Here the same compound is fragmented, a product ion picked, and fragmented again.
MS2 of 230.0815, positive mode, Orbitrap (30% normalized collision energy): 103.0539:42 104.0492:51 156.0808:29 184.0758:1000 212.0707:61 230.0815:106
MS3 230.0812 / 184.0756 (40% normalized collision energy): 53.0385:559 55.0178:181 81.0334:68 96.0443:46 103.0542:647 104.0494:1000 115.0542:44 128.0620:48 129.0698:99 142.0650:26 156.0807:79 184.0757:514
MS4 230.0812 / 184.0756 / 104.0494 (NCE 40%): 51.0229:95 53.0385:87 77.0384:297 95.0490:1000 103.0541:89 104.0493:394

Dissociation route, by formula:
C13H12NO3+, minus CH2O2 gives C12H10NO+
Adduct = [M+H]+
Formula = C13H11NO3
Smiles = c1cccc(-c2nc(C(=O)O)c(C3CC3)o2)c1
Name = 5-CYCLOPROPYL-2-PHENYL-1,3-OXAZOLE-4-CARBOXYLIC ACID
